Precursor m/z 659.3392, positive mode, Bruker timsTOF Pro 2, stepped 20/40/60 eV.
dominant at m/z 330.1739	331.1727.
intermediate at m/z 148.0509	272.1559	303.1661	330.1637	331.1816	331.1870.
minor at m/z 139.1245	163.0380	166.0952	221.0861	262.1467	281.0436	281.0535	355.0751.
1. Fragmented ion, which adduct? [2M+H]+
2. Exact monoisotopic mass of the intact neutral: 329.1652
3. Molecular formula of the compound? C17H20FN5O
4. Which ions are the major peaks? 262.1467 C13H17FN5+; 139.1245 C8H15N2+
5. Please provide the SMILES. C1N(C)CC2CN(C(=O)c3cc(-n4ccnn4)ccc3F)CC12C
